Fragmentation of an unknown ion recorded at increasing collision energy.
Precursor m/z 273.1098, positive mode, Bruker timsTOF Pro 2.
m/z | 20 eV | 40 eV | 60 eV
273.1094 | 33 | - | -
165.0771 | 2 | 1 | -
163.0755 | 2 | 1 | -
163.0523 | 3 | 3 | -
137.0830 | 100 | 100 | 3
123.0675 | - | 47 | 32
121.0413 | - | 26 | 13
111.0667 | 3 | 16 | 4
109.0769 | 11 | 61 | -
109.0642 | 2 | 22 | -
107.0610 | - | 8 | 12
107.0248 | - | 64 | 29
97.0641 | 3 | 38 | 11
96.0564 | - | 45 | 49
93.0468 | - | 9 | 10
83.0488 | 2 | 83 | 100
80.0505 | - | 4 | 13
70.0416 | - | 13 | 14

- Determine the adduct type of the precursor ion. [M+H]+
- Determine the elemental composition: C12H12N6O2
- Inferred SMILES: CN1Cc2nncn2CC1c1nc(-c2ccco2)no1
